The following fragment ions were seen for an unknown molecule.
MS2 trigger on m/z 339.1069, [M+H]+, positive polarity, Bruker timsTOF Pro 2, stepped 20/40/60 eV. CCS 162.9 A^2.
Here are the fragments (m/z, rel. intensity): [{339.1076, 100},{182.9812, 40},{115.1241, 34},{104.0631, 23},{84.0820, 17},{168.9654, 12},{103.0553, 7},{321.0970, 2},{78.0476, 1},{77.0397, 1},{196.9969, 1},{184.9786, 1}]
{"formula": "C16H23BrN2O", "smiles": "CNCC1CCN(C(=O)CC(C)c2ccccc2Br)C1"}
